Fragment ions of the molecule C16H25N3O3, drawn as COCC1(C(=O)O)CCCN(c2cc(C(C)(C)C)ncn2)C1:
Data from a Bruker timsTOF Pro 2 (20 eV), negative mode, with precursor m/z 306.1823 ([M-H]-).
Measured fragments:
#	m/z (Th)	Relative intensity	ion
1	135.092	8	C8H11N2-
2	230.166	57	C14H20N3-
3	262.192	62	C15H24N3O-
4	306.182	100	C16H24N3O3-
CCS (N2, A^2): 201.5
